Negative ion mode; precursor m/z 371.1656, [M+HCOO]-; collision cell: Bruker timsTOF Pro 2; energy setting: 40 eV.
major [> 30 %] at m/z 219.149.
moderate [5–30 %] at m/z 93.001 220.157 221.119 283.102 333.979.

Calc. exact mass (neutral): 326.1664. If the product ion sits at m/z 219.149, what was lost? C4H8O4S. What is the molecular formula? C16H26N2O3S. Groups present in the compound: sulfone, urea, benzene ring. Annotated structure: Cc1ccccc1C(CC(C)C)NC(=O)NCCS(C)(=O)=O.
